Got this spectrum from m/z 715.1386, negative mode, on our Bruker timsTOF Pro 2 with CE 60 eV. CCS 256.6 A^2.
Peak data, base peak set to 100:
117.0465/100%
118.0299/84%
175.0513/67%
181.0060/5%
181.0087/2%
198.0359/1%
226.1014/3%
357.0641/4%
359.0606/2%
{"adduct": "[2M-H]-", "formula": "C18H15ClN2O4", "smiles": "N#Cc1ccc(OCC(=O)NC(CC(=O)O)c2ccccc2Cl)cc1"}
